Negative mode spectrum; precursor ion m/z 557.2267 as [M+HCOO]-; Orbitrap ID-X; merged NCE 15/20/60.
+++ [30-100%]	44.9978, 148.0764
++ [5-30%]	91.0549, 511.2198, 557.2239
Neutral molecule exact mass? 512.2287. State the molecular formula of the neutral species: C29H31F3N2O3. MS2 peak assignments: 511.2198 C29H30F3N2O3-, 148.0764 C9H10NO-, 91.0549 C7H7-. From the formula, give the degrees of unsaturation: 14. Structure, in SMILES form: CNC(=O)C(c1ccccc1)N1CCc2cc(OC)c(OC)cc2C1CCc1ccc(C(F)(F)F)cc1. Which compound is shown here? Almorexant.
